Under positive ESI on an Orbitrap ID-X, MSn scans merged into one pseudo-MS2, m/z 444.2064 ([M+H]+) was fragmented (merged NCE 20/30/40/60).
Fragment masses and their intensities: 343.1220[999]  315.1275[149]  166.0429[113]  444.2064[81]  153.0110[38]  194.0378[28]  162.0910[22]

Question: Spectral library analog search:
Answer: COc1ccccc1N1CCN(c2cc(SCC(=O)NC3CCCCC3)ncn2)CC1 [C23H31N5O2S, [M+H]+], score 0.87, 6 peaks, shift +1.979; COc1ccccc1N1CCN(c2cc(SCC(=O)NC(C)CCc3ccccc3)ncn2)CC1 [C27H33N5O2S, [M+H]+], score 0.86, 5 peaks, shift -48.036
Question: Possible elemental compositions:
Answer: C22H29N5O3S (0.0 ppm), C18H34FNO8S (+0.5 ppm), C15H35ClN7O2PS (-1.8 ppm), C19H30FN5O4S (-2.5 ppm); 66 CHNOPSFCl formulas within 5 ppm
Question: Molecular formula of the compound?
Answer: C22H29N5O3S
Question: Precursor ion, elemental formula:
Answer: C22H30N5O3S+
Question: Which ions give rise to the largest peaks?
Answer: 343.1220 C17H19N4O2S+, 315.1275 C16H19N4OS+, 166.0429 C7H8N3S+, 153.0110 C6H5N2OS+
Question: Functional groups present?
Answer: amide, methoxy, aniline nitrogen, thioether, benzene ring, piperazine, pyrimidine
Question: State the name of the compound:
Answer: 2-({6-[4-(3-METHOXYPHENYL)PIPERAZIN-1-YL]PYRIMIDIN-4-YL}SULFANYL)-N-[(OXOLAN-2-YL)METHYL]ACETAMIDE
Question: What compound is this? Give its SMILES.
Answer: COc1cccc(N2CCN(c3cc(SCC(=O)NCC4CCCO4)ncn3)CC2)c1
